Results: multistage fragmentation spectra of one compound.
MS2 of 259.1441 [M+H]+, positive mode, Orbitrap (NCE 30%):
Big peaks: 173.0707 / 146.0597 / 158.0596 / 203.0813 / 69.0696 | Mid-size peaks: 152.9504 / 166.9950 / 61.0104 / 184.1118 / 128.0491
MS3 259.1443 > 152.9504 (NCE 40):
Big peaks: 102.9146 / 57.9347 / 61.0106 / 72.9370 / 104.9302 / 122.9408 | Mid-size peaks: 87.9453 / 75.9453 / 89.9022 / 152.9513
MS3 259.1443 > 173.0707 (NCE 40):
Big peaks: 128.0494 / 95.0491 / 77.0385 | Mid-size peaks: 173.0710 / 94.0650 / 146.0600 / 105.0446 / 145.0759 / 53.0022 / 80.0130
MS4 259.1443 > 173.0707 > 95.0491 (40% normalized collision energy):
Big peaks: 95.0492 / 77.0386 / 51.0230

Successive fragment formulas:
C15H19N2O2+ -(C5H10O)-> C10H9N2O+ -(C4H2N2)-> C6H7O+
FORMULA	C15H18N2O2
SMILES	C=C(C)CCNC(=O)C1CC(c2ccccc2)=NO1
